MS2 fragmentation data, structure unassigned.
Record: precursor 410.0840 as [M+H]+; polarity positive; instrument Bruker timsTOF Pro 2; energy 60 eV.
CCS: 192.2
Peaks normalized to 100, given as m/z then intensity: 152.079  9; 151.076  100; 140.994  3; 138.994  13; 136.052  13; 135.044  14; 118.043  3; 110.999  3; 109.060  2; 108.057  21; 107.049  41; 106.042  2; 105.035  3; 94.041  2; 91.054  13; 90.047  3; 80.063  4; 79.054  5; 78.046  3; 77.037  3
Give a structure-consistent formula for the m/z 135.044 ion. C8H7O2+. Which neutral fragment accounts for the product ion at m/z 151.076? C10H10ClNO3S. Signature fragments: 107.049 = hydroxybenzyl; 91.054 = benzyl/tropylium; 77.037 = phenyl. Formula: C19H20ClNO5S. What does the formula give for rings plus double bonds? 10. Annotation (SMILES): COc1ccc(CNC(=O)C2(S(=O)(=O)c3ccc(Cl)cc3)CC2)cc1OC.
